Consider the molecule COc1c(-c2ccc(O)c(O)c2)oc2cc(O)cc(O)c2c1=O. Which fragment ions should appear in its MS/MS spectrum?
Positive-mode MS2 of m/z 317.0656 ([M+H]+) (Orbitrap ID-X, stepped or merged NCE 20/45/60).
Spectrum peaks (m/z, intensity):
137.0236 (7), 228.0423 (8), 229.0502 (5), 245.0448 (5), 274.0477 (8, C14H10O6+), 301.0349 (23, C15H9O7+), 302.0424 (54, C15H10O7+), 317.0659 (100, C16H13O7+)
